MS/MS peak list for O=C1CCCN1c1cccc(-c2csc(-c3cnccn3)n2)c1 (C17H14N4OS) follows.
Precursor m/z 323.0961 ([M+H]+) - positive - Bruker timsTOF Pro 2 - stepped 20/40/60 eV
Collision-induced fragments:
118.0654 5 C8H8N+
130.0656 7 C9H8N+
156.0812 5
162.0378 9 C9H8NS+
167.0736 4
185.0842 4
218.0638 9
323.0967 100 C17H15N4OS+
